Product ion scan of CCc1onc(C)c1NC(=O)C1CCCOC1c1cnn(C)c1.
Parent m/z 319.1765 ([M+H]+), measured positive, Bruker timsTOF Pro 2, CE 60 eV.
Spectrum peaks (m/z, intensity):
(95.0611) 1000 (C5H7N2+); (133.0771) 433 (C8H9N2+); (109.0402) 426 (C5H5N2O+); (135.0928) 408 (C8H11N2+); (94.0655) 400 (C6H8N+); (121.0759) 232 (C7H9N2+); (106.0666) 190 (C7H8N+); (119.0615) 173 (C7H7N2+); (93.0586) 166 (C6H7N+); (80.0498) 165 (C5H6N+); (108.0829) 121; (109.0761) 118 (C6H9N2+)
